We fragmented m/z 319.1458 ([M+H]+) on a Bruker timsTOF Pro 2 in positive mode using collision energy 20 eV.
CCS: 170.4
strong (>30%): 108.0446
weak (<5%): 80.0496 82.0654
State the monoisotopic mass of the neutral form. 318.1380
Predicted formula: C17H19FN2O3
Ion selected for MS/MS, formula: C17H20FN2O3+
Top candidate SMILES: Cn1cccc1C(=O)Nc1cc(F)ccc1OCC1CCCO1
